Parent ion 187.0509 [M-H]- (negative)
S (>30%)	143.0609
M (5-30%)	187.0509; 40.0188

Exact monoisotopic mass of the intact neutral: 188.0586
Predicted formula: C10H8N2O2
Name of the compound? 2-(1H-imidazol-2-yl)benzoic acid
Structure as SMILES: O=C(O)c1ccccc1-c1ncc[nH]1
Instrument: Orbitrap ID-X
Energy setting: NCE 20/30/60 merged
